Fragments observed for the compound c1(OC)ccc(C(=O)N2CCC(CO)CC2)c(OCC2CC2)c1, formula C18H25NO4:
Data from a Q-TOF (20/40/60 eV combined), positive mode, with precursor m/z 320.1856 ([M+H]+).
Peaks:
95.0498 7
98.0971 3
108.0215 3
116.1079 28
133.0295 2
142.0872 5
151.0400 85
163.0401 6
205.0869 12
266.1394 100
278.1388 3
320.1861 37
